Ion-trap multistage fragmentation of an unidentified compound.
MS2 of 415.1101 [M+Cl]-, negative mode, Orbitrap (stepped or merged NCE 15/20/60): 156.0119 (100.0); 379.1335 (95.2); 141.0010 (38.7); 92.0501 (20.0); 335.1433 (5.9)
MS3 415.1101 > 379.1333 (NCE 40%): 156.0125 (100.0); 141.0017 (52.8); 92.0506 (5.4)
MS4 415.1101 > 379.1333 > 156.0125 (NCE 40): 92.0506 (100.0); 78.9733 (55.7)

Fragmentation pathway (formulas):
C18H24ClN2O5S- -(ClH)-> C18H23N2O5S- -(C12H17NO3)-> C6H6NO2S-
1. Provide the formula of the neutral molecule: C18H24N2O5S
2. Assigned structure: C=CCC(C)NC(=O)C1CCN(S(=O)(=O)c2ccc(C(=O)O)cc2)CC1
